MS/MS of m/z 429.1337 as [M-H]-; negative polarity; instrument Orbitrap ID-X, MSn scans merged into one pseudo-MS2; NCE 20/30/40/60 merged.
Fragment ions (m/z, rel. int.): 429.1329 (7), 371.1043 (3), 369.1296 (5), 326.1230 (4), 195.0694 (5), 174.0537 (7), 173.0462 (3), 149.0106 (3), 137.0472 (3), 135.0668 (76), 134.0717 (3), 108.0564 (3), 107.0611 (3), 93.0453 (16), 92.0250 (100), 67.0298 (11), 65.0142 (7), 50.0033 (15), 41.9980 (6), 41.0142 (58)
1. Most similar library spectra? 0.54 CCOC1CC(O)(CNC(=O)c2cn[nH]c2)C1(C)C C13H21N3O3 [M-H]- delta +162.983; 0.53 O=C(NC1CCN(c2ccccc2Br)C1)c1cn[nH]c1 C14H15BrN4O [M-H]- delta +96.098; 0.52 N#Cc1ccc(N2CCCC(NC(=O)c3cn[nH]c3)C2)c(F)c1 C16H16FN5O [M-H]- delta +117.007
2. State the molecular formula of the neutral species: C19H22N6O4S
3. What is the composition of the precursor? C19H21N6O4S-
4. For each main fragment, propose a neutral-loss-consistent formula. 369.1296 C17H17N6O4-, 41.9980 CNO-
5. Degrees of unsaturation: 12
6. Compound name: N-(3,4-DIMETHOXYPHENYL)-2-[3-OXO-7-(THIOMORPHOLIN-4-YL)-2H,3H-[1,2,4]TRIAZOLO[4,3-A]PYRIMIDIN-2-YL]ACETAMIDE
7. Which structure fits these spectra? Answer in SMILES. COc1ccc(NC(=O)Cn2nc3nc(N4CCSCC4)ccn3c2=O)cc1OC
